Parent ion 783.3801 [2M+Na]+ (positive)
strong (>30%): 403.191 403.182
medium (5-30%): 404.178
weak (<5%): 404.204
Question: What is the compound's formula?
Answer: C20H24N6O2
Question: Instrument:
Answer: Bruker timsTOF Pro 2
Question: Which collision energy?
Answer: 40 eV
Question: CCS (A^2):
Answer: 270.2
